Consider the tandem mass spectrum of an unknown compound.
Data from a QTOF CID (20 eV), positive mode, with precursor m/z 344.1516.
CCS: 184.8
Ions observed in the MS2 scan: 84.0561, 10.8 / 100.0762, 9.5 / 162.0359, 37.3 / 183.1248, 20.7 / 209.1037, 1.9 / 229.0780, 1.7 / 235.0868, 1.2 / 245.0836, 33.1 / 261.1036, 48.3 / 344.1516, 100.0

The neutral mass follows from [M+H]+ as 344.1516 - 1.0073 = 343.1443 Da.
Of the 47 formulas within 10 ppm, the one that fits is C17H18FN5O2 (-0.4 ppm, RDBE 11).
Explained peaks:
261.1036 C14H14FN2O2+, loss of C3H5N3
162.0359 C9H5FNO+, loss of C8H14N4O
100.0762 C5H10NO+, loss of C12H9FN4O
84.0561 C3H6N3+, loss of C14H13FN2O2
Each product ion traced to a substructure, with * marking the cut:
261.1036 *C1CC(OC)CN1C(=O)c1cc2c(F)cccc2[nH]1
162.0359 *C(=O)c1cc2c(F)cccc2[nH]1
100.0762 *C1CC(OC)CN1*
84.0561 *c1nncn1C
Structure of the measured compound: 4-fluoro-2-[(2S,4R)-4-methoxy-2-(4-methyl-4H-1,2,4-triazol-3-yl)pyrrolidine-1-carbonyl]-1H-indole, C17H18FN5O2, COC1CC(c2nncn2C)N(C(=O)c2cc3c(F)cccc3[nH]2)C1.
